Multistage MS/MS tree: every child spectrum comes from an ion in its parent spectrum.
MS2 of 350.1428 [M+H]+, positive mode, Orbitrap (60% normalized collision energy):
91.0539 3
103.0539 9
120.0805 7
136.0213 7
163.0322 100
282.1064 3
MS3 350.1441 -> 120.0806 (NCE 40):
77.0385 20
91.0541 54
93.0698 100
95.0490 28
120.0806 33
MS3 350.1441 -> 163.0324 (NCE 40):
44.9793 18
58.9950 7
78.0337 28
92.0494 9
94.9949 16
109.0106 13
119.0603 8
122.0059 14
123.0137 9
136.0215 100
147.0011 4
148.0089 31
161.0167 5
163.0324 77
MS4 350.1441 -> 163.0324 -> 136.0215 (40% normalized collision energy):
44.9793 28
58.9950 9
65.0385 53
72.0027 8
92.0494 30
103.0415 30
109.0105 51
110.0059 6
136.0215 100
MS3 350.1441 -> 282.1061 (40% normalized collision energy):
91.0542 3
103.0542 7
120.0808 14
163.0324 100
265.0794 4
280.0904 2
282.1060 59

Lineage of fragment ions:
C19H20N5S+ -(C11H10N4S)-> C8H10N+
C19H20N5S+ -(C11H13N3)-> C8H7N2S+ -(CHN)-> C7H6NS+
C19H20N5S+ -(C3H4N2)-> C16H16N3S+
Elemental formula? C19H19N5S. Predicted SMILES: c1ccc(CNc2nc(C)nc3scc(C)c23)c(Cn2ccnc2)c1.
